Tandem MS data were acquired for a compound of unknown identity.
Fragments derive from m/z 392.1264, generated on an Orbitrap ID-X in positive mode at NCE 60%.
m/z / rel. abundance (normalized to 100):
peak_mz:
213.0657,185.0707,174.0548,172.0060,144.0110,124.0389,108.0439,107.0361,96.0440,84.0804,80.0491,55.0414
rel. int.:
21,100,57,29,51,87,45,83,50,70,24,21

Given [M+H]+, one obtains M = 392.1264 - 1.0073 = 391.1191 Da.
Elemental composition C18H21N3O5S (-2.7 ppm, RDBE 10), picked from 71 formulas within 5 ppm.
Candidate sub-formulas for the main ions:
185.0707 C11H9N2O+, loss of C7H13NO4S
144.0110 C5H6NO2S+, loss of C13H16N2O3
124.0389 C6H6NO2+, loss of C12H16N2O3S
107.0361 C6H5NO+, loss of C12H17N2O4S
84.0804 C5H10N+, loss of C13H12N2O5S; tetrahydropyridinium (piperidine type)
Annotation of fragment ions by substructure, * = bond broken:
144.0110 *c1cc(S(*)(=O)=O)cn1C
107.0361 *C(=O)c1cc(*)cn1C
84.0804 *N1CCCCC1
These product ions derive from Cn1cc(S(=O)(=O)N2CCCCC2)cc1C(=O)Nc1ccc2c(c1)OCO2, molecular formula C18H21N3O5S.
